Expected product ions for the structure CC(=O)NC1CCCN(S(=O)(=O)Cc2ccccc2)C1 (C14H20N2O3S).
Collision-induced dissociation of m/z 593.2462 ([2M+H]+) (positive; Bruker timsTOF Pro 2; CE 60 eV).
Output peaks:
[84.0810, 2] C5H10N+
[91.0543, 100] C7H7+
[96.0805, 5] C6H10N+
[126.0904, 7] C7H12NO+
[129.0672, 2]
[145.1035, 3]
[171.0580, 3] C7H11N2OS+
[171.0922, 52]
[172.1135, 3]
[174.1282, 53]
[233.1644, 39]
CCS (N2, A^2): 237.3
